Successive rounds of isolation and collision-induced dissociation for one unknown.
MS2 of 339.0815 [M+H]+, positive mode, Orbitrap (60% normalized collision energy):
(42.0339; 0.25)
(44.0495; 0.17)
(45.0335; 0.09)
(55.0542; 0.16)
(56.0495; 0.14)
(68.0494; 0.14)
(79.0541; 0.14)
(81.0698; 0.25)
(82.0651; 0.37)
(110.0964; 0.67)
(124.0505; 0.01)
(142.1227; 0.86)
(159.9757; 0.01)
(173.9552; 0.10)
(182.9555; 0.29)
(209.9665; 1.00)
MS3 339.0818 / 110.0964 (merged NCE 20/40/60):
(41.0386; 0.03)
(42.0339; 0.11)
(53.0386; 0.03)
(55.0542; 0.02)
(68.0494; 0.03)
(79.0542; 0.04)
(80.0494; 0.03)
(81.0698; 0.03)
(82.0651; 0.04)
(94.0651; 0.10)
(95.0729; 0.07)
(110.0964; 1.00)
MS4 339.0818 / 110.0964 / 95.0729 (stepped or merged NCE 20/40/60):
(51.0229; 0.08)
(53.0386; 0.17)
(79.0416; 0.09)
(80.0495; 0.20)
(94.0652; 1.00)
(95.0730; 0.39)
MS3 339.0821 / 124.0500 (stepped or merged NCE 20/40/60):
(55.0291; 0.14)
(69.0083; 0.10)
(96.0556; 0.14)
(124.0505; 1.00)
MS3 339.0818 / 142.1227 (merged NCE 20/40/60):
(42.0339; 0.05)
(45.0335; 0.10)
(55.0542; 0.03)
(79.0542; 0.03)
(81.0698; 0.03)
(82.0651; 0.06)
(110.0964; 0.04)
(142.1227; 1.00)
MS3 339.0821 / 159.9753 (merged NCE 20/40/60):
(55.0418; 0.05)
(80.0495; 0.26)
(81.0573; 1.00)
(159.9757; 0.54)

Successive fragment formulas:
C14H20BrN4O+, minus C7H8BrN3O gives C7H12N+, minus CH3 gives C6H9N+
C14H20BrN4O+, minus C6H4BrN3 gives C8H16NO+
{"formula": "C14H19BrN4O", "smiles": "COCC1(CNc2ncc(Br)cc2C#N)CCNCC1", "name": "5-bromo-2-({[4-(methoxymethyl)piperidin-4-yl]methyl}amino)pyridine-3-carbonitrile"}
